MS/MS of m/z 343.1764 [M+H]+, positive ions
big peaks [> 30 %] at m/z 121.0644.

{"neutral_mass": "342.1692", "formula": "C18H22N4O3", "precursor_ion": "C18H23N4O3+", "smiles": "COc1ccc(Cn2ccc(NC(=O)C3(C)CCC(=O)NC3)n2)cc1", "instrument": "Orbitrap ID-X", "collision_energy": "NCE 20%"}
